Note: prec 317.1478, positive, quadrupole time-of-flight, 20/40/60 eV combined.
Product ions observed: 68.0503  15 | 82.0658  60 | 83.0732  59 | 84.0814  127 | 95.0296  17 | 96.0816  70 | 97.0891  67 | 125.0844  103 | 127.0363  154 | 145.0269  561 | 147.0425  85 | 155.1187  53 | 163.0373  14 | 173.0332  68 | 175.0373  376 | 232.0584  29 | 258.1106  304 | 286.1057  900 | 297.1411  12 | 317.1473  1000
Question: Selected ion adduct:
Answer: [M+H]+
Question: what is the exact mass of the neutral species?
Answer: 316.1399
Question: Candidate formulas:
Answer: C15H19F3N2O2 (+2.1 ppm), C12H20N4O6 (+7.1 ppm), C14H21FN2O5 (-9.3 ppm); 43 CHNOPSFCl formulas within 10 ppm
Question: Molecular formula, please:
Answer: C15H19F3N2O2
Question: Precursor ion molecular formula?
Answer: C15H20F3N2O2+
Question: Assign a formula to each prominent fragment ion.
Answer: 286.1057 C14H15F3NO2+; 258.1106 C13H15F3NO+; 175.0373 C8H6F3O+; 145.0269 C7H4F3+; 84.0814 C5H10N+
Question: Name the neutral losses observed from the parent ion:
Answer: CH5N (methylamine) to 286.1057
Question: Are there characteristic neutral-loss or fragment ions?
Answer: 84.0814 = tetrahydropyridinium (piperidine type)
Question: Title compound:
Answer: 1-[3-(methylamino)piperidin-1-yl]-2-[4-(trifluoromethyl)phenoxy]ethan-1-one
Question: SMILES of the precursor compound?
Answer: CNC1CCCN(C(=O)COc2ccc(C(F)(F)F)cc2)C1
